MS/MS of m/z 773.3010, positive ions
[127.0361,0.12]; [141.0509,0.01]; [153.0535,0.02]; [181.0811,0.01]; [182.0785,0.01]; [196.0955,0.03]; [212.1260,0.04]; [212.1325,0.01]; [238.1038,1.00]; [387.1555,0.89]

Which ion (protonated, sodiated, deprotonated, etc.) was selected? [2M+H]+. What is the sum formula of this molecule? C18H24F2N2O3S. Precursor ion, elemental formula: C36H49F4N4O6S2+. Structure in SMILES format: CC1CS(=O)(=O)CC1NC(=O)N1CCC(Cc2c(F)cccc2F)CC1. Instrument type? Bruker timsTOF Pro 2. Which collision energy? 20/40/60 eV combined. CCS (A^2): 267.1.
